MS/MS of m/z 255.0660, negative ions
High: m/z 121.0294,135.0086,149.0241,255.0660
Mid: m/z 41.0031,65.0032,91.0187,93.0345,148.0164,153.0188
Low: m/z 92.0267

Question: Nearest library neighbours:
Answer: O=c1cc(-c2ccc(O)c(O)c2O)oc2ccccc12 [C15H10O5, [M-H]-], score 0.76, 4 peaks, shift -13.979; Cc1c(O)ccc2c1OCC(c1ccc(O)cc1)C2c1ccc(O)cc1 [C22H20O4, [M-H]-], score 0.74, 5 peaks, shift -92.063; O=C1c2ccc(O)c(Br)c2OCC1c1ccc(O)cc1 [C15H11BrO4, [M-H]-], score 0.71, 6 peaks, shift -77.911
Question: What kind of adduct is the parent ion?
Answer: [M-H]-
Question: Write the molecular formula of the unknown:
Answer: C15H12O4
Question: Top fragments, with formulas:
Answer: 149.0241 C8H5O3-; 135.0086 C7H3O3-; 121.0294 C7H5O2-; 93.0345 C6H5O-; 91.0187 C6H3O-
Question: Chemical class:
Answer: Isoflavonoids / Isoflavans
Question: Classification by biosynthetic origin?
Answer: Shikimates and Phenylpropanoids; Isoflavonoids; Isoflavanones
Question: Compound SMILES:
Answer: O=C1c2ccc(O)cc2OCC1c1ccc(O)cc1
Question: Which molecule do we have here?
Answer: s-dihydrodaidzein
Question: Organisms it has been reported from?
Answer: Pericopsis mooniana, Glycyrrhiza uralensis
Question: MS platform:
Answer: Orbitrap ID-X, MSn scans merged into one pseudo-MS2
Question: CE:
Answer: NCE 20/40/45/60 merged
